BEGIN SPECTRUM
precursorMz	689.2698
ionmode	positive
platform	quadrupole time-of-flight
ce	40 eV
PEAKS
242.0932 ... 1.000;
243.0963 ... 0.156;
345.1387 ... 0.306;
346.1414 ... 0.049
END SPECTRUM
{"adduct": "[2M+H]+", "formula": "C17H20N4O2S", "smiles": "Cc1ccc(C(=O)N2CCSCC2)cc1NC(=O)c1cnn(C)c1"}
